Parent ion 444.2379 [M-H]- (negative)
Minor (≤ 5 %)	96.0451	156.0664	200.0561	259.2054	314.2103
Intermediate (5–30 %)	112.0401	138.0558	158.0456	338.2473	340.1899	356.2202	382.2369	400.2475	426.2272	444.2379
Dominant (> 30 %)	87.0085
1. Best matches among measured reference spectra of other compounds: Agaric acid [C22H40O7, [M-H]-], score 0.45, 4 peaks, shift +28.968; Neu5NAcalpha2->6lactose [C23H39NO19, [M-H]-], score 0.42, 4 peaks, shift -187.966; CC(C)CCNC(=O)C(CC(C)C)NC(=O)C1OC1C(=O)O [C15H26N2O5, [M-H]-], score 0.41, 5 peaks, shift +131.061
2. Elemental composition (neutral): C25H35NO6
3. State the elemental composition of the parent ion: C25H34NO6-
4. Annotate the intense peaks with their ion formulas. 426.2272 C25H32NO5-; 400.2475 C24H34NO4-; 158.0456 C6H8NO4-; 138.0558 C7H8NO2-; 87.0085 C3H3O3-
5. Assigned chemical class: Sesquiterpenoids
6. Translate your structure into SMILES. C1(C)CC(C)CC2C=CC(C(C)=CC)C(C(O)=C3C(=O)NC(CC(C)(O)C(=O)O)C3=O)C12
7. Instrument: Orbitrap ID-X
8. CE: NCE 30%
